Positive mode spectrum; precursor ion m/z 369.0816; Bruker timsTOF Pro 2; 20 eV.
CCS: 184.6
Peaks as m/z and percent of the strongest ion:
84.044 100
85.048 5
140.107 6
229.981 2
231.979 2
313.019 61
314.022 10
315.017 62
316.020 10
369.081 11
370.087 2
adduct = [M+H]+
neutral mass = 368.0736
precursor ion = C16H22BrN2O3+
fragments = 313.019 C12H14BrN2O3+; 140.107 C8H14NO+; 84.044 C4H6NO+
neutral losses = C4H8 (butene) to 313.019
formula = C16H21BrN2O3
rdbe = 7
groups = amide, lactam, benzene ring, aryl bromide
smiles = N1(C(C)(C)C)CC(NC(=O)COc2ccc(Br)cc2)CC1=O
